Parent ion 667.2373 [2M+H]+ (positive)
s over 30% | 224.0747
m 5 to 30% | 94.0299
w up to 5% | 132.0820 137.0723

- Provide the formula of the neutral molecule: C16H19N3O3S
- Present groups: amide; aniline nitrogen; sulfonamide; benzene ring
- Report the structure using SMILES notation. CC(NC(=O)c1ccc[nH]1)c1ccc(N2CCCS2(=O)=O)cc1
- Which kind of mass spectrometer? Bruker timsTOF Pro 2
- Energy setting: 60 eV
- Collision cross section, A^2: 233.3
